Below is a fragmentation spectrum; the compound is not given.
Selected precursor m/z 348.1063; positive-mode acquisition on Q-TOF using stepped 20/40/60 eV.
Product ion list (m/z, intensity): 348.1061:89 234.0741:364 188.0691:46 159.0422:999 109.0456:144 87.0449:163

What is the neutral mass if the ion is [M+H]+? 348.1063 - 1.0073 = 347.0990 Da.
Accurate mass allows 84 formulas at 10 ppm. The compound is C15H16F3NO5 (+2.8 ppm, 7 rings plus double bonds).
Fragment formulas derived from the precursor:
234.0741 C10H11F3NO2+, loss of C5H6O3
188.0691 C9H9F3N+, loss of C6H8O5
159.0422 C8H6F3+, loss of C7H11NO5
87.0449 C4H7O2+, loss of C11H10F3NO3
Substructures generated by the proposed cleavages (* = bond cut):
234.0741 *N(CC(=O)O)Cc1ccc(C(F)(F)F)cc1
188.0691 *CN(*)Cc1ccc(C(F)(F)F)cc1
159.0422 *Cc1ccc(C(F)(F)F)cc1
87.0449 *C1COCCO1
Match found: C15H16F3NO5 / O=C(O)CN(Cc1ccc(C(F)(F)F)cc1)C(=O)C1COCCO1
